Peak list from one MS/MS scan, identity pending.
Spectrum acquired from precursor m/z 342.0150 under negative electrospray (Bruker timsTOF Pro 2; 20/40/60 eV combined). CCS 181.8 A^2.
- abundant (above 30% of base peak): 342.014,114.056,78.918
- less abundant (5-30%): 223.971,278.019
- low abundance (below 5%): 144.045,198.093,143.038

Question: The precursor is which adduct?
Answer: [M-H]-
Question: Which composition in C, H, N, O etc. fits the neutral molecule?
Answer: C14H15BrFNO3
Question: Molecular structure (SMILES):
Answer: O=C(O)C1CCN(C(=O)CCc2ccc(Br)cc2F)C1
Question: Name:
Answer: 1-[3-(4-bromo-2-fluorophenyl)propanoyl]pyrrolidine-3-carboxylic acid
